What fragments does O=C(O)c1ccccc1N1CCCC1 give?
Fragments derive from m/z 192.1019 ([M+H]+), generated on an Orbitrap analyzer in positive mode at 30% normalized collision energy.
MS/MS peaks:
174.0911 100 C11H12NO+
156.0804 44 C11H10N+
129.0695 9 C10H9+
192.1017 8 C11H14NO2+
